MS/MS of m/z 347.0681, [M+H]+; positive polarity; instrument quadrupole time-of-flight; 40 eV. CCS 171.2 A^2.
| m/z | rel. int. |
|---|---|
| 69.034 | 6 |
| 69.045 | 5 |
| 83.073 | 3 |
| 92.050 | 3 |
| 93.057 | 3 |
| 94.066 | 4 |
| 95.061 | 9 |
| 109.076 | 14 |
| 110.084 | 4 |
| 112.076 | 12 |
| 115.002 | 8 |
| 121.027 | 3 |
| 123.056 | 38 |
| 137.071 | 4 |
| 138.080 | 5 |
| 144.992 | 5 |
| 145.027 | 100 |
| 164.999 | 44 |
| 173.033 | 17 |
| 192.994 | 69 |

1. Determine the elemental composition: C14H13F3N2O3S
2. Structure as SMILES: Cc1noc(C2CC2)c1NS(=O)(=O)c1cccc(C(F)(F)F)c1
